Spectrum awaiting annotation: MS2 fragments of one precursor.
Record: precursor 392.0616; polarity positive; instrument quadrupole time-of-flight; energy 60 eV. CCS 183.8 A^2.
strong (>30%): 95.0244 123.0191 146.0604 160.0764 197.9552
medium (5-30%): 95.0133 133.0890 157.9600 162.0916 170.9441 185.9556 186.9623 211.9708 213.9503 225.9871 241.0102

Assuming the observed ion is [M+H]+, M is 392.0616 - 1.0073 = 391.0543 Da.
The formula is C17H18BrN3O3 (+3.0 ppm, RDBE 10).
My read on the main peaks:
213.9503 C7H5BrNO2+, loss of C10H14N2O
211.9708 C8H7BrNO+, loss of C9H12N2O2
197.9552 C7H5BrNO+, loss of C10H14N2O2
185.9556 C6H5BrNO+, loss of C11H14N2O2
160.0764 C10H10NO+, loss of C7H9BrN2O2
123.0191 C5H3N2O2+, loss of C12H16BrNO
95.0244 C4H3N2O+, loss of C13H16BrNO2
Best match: 6-(7-bromo-2,2-dimethyl-3,4-dihydro-2H-1,4-benzoxazine-4-carbonyl)-2-ethyl-2,3-dihydropyridazin-3-one (C17H18BrN3O3), SMILES CCn1nc(C(=O)N2CC(C)(C)Oc3cc(Br)ccc32)ccc1=O
